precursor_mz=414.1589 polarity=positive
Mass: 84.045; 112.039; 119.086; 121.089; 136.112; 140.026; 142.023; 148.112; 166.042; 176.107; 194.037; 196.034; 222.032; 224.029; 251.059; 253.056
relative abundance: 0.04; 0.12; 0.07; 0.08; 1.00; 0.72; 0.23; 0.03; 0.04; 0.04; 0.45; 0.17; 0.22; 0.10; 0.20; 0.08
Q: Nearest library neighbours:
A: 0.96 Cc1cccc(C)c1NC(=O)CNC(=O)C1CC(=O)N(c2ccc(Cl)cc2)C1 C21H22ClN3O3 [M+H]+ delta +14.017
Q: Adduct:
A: [M+H]+
Q: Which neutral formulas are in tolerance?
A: C14H26Cl2FN7O2 (+1.7 ppm), C22H24ClN3O3 (+2.4 ppm), C20H20F5N3O (-2.5 ppm), C15H29ClFN5OS2 (+7.3 ppm), C15H26F6NO3P (-9.3 ppm); 140 CHNOPSFCl formulas within 10 ppm
Q: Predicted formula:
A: C22H24ClN3O3
Q: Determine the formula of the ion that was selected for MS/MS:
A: C22H25ClN3O3+
Q: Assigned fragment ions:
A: 194.037 C10H9ClNO+; 140.026 C7H7ClN+; 136.112 C9H14N+
Q: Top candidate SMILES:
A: Cc1cc(C)c(NC(=O)CNC(=O)C2CC(=O)N(c3ccccc3Cl)C2)c(C)c1
Q: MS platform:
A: Bruker timsTOF Pro 2
Q: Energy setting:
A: 40 eV
Q: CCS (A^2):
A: 195.8
